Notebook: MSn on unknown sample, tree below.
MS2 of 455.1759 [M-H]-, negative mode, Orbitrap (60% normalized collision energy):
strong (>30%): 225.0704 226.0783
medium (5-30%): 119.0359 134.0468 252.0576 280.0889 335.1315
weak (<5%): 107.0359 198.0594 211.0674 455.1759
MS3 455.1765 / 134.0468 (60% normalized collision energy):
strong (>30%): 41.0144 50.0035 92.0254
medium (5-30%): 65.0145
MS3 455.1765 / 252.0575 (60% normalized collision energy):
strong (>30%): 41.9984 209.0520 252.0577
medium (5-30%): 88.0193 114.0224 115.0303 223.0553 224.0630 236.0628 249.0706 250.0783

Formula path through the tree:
C24H20FN8O-, minus C19H16FN3O gives C5H4N5-
C24H20FN8O-, minus C10H13N5 gives C14H7FN3O-
FORMULA: C24H21FN8O
SMILES: C1CC(C(=O)Nc2ccc3nc(-c4cccc(F)c4)[nH]c3c2)CCN1c1ccc2nncn2n1
